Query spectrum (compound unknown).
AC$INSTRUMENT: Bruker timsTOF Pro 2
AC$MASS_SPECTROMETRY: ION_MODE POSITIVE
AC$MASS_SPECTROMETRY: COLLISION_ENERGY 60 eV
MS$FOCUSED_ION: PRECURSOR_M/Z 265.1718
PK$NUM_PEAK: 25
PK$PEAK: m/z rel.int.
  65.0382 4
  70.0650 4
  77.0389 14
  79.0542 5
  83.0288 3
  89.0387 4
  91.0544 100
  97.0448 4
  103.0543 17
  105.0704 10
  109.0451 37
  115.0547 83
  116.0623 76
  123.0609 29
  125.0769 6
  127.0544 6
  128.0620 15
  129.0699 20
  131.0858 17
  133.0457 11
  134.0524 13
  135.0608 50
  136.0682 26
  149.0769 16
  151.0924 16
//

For [M+H]+ the neutral molecule weighs 265.1718 - 1.0073 = 264.1645.
10 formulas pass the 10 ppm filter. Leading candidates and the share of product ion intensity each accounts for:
C15H21FN2O +2.8 ppm, 99%
C15H24N2S -5.7 ppm, 63%
C18H20N2 +7.1 ppm, 64%
C8H18F2N8 +8.6 ppm, 64%
Note: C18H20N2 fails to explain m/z 135.0608, but C15H21FN2O accounts for it as C9H8F+.
Given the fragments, C15H21FN2O is the most plausible formula (+2.8 ppm; RDBE 6).
Product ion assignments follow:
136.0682 C9H9F+, loss of C6H13N2O
135.0608 C9H8F+, loss of C6H14N2O
123.0609 C8H8F+, loss of C7H14N2O
116.0623 C9H8+, loss of C6H14FN2O
115.0547 C9H7+, loss of C6H15FN2O
109.0451 C7H6F+, loss of C8H16N2O; fluorobenzyl
91.0544 C7H7+, loss of C8H15FN2O; benzyl/tropylium
Q: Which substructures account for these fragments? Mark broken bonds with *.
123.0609 *c1cc(C)c(F)c(C)c1
Final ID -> Fc1c(C)cc(C(C)NC(=O)C2CCNC2)cc1C | C15H21FN2O
